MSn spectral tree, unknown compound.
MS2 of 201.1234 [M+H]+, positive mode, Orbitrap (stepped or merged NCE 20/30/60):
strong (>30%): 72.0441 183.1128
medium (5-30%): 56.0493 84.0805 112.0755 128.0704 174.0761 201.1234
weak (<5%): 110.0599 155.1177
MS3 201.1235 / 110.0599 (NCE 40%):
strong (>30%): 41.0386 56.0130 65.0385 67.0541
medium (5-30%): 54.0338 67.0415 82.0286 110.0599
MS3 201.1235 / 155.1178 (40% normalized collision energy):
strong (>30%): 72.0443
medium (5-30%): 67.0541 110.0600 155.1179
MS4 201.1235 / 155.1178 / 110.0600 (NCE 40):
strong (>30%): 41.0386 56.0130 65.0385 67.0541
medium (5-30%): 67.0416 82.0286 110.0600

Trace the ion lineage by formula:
C9H17N2O3+, minus C3H9NO2 gives C6H8NO+
C9H17N2O3+, minus CH2O2 gives C8H15N2O+, minus C2H7N gives C6H8NO+
Formula: C9H16N2O3
Smiles: O=C(O)C1CCCN(C(=O)N(C)C)C1
